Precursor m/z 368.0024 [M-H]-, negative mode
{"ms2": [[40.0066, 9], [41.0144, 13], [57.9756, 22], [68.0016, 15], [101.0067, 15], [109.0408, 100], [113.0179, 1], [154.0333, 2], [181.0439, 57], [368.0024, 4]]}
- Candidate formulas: C14H2ClF2N9 (+1.9 ppm), C15H13Cl2N3O2S (-2.4 ppm), C10H7ClF3N5O5 (+2.4 ppm), C8H12ClF4N5OS2 (-3.0 ppm), C17H6F2N3O3P (-4.9 ppm); 80 CHNOPSFCl formulas within 5 ppm
- What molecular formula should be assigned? C15H13Cl2N3O2S
- Major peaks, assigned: 181.0439 C8H9N2OS-
- Which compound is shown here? N-(4-{[(3,4-dichlorophenyl)carbamoyl]methyl}-1,3-thiazol-2-yl)cyclopropanecarboxamide
- Proposed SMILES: O=C(Cc1csc(NC(=O)C2CC2)n1)Nc1ccc(Cl)c(Cl)c1
- Which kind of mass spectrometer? Orbitrap ID-X, MSn scans merged into one pseudo-MS2
- Energy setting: stepped or merged NCE 20/30/40/60
